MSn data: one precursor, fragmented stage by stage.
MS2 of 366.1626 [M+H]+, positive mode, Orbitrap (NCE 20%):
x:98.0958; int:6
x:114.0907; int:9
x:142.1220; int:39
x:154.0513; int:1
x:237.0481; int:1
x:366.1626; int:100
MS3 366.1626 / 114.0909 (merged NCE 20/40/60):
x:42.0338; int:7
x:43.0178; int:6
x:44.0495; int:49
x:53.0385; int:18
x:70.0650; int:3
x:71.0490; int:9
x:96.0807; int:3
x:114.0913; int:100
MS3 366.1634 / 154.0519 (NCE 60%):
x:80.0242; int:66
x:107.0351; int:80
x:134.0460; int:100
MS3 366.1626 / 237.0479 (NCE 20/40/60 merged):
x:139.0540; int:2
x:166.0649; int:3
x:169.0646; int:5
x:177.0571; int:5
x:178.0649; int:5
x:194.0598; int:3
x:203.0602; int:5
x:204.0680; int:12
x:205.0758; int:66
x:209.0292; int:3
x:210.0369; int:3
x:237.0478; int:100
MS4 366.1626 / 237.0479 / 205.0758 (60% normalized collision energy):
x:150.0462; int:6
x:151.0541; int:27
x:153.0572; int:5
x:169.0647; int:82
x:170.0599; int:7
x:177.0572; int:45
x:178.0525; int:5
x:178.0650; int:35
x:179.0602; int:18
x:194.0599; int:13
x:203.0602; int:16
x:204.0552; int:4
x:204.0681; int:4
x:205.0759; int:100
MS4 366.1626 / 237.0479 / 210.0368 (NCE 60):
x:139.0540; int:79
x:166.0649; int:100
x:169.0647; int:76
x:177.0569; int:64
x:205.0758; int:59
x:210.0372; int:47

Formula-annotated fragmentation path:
C21H24N3OS+, minus C15H12N2S gives C6H12NO+
C21H24N3OS+, minus C11H18NOS gives C10H6N2+
C21H24N3OS+, minus C7H15NO gives C14H9N2S+, minus S gives C14H9N2+
C21H24N3OS+, minus C7H15NO gives C14H9N2S+, minus CHN gives C13H8NS+
Q: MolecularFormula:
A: C21H23N3OS
Q: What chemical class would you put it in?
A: Phenothiazines
Q: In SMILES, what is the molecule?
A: N#Cc1ccc2c(c1)N(CCCN1CCC(O)CC1)c1ccccc1S2
Q: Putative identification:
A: periciazine
